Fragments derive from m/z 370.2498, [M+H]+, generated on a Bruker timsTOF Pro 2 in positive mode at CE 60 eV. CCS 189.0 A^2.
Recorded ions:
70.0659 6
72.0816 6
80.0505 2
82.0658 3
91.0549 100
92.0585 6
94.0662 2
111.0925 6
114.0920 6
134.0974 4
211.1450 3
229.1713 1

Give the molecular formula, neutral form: C22H31N3O2
Structure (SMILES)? O=C1C(N2CC3CN(Cc4ccccc4)CC3C2)CCN1C1CCOCC1
